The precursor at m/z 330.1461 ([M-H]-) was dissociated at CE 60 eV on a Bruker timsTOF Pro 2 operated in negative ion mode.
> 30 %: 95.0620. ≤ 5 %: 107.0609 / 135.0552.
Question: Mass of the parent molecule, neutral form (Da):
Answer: 331.1532
Question: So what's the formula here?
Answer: C17H21N3O4
Question: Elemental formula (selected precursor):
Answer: C17H20N3O4-
Question: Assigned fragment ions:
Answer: 107.0609 C6H7N2-, 95.0620 C5H7N2-
Question: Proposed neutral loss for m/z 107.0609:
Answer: C11H13NO4
Question: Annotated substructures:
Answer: carboxylic acid; amide; furan; pyrazole
Question: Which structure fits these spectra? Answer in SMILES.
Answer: Cc1cc(C)n(Cc2ccc(C(=O)NC3(CC(=O)O)CCC3)o2)n1
